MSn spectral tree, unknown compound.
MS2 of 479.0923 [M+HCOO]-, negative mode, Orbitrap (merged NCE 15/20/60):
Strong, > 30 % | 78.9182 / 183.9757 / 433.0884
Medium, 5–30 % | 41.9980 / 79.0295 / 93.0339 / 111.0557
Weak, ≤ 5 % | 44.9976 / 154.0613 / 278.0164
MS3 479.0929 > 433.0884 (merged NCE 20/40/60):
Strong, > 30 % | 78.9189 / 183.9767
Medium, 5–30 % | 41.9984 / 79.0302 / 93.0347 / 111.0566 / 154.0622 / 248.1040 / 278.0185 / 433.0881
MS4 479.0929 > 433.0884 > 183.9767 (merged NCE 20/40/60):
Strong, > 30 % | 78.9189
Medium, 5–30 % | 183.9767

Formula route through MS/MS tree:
C20H24BrN4O5- -(CH2O2)-> C19H22BrN4O3- -(C12H15N3O3)-> C7H7BrN-
Neutral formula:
C19H23BrN4O3
Tentative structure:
COc1nn(C)cc1C(=O)N1CCC(C(=O)Nc2ccc(Br)c(C)c2)CC1
